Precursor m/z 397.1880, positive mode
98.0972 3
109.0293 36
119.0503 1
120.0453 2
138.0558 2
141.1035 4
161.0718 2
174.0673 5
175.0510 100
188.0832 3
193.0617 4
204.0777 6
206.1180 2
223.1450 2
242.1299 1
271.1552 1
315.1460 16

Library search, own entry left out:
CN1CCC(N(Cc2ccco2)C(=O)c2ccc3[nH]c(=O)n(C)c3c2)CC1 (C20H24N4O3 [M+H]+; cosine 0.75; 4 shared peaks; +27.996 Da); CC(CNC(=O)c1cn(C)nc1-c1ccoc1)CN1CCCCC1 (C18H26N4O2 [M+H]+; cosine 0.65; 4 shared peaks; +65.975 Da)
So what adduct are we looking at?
[M+H]+
Neutral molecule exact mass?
396.1798
Empirical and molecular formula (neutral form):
C21H24N4O4
Canonical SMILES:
C1CC(C)(CNC(=O)c2cc(-c3ccc(C)o3)n[nH]2)CN1C(=O)c1ccc(C)o1
Instrument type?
Bruker timsTOF Pro 2
Which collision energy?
40 eV
CCS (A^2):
202.7
